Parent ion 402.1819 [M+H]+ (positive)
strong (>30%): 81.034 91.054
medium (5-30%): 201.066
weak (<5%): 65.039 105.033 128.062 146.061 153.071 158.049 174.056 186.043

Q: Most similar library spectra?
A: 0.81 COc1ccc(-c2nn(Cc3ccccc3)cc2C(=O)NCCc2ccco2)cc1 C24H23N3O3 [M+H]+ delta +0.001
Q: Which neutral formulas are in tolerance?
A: C24H23N3O3 (+1.7 ppm), C21H27N3O3S (-6.7 ppm), C13H26ClF6N5 (-8.6 ppm); 101 CHNOPSFCl formulas within 10 ppm
Q: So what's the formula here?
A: C24H23N3O3
Q: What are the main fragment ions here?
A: 201.066 C11H9N2O2+; 91.054 C7H7+; 81.034 C5H5O+
Q: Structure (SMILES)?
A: COc1ccc(-c2nn(Cc3ccccc3)cc2C(=O)N(C)Cc2ccco2)cc1
Q: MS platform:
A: Bruker timsTOF Pro 2
Q: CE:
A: 60 eV
Q: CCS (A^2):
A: 199.9
